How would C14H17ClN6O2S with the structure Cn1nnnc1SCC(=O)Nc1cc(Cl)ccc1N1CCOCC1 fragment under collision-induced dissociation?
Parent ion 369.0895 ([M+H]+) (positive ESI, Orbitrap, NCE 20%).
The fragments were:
dominant, over 30% at m/z 285.0462 369.0891.
intermediate, 5 to 30% at m/z 210.0556 211.0634 222.0556 243.0354 250.0772 253.0739 326.0724.
minor, up to 5% at m/z 166.0293 212.0710 223.0637 236.0712 249.0695 251.0585 267.0356.
